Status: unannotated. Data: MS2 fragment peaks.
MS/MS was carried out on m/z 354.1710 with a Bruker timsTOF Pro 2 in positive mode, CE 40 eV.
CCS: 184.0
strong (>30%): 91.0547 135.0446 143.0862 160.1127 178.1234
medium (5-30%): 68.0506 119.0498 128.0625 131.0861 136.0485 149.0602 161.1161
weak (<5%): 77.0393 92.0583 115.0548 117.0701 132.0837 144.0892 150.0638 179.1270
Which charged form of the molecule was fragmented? [M+H]+. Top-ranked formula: C21H23NO4. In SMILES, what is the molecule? O=C(CCc1cccc2c1OCO2)N1CCC(CO)(c2ccccc2)C1. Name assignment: 3-(1,3-dioxaindan-4-yl)-1-[3-(hydroxymethyl)-3-phenylpyrrolidin-1-yl]propan-1-one.
